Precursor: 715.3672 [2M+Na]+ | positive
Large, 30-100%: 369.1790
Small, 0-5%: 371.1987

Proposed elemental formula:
C19H26N2O4
MS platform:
Bruker timsTOF Pro 2
Energy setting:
40 eV
CCS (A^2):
277.9
